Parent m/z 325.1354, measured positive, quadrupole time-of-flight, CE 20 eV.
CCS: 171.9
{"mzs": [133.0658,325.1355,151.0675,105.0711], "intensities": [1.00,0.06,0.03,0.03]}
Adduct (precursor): [M+H]+
Formula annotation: C19H17FN2O2
Neutral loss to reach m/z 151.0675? C11H10O2
Top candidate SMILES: c12ccccc1C(CC(=O)NCc1cc(C#N)ccc1F)OCC2
